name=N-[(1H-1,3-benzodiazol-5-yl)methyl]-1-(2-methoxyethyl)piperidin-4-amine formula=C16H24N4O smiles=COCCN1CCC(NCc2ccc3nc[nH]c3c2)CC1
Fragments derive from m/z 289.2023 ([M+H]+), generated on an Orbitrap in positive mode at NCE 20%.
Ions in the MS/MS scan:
S (> 30 %)	131.060, 142.123, 159.149, 289.202
